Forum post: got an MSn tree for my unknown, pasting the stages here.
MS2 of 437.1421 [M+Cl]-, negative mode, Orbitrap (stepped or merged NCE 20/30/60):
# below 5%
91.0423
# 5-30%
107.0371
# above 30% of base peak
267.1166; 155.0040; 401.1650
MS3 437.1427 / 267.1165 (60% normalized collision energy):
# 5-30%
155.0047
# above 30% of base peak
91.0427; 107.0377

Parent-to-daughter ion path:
C20H26ClN4O3S-, minus C7H7ClN2O gives C13H19N2O2S-
Formula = C20H26N4O3S
Smiles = CC1CC(C)CN(S(=O)(=O)c2ccc(NC(=O)NCc3cccnc3)cc2)C1
